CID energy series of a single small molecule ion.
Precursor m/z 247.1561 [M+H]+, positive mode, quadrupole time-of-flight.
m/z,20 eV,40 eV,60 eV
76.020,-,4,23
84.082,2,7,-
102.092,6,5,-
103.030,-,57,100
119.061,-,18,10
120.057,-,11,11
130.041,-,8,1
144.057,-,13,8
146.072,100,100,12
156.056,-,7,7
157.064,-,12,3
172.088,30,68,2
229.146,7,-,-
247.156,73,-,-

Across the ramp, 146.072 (C8H8N3+) is the base peak at the low end and 103.030 (C6H3N2+) at the high end.
{"fragments": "172.088 C10H10N3+; 146.072 C8H8N3+; 144.057 C8H6N3+; 120.057 C6H6N3+; 119.061 C7H7N2+; 103.030 C6H3N2+; 76.020 C5H2N+", "formula": "C13H18N4O", "smiles": "CC(O)CN1CCN(c2ccc(C#N)cn2)CC1"}
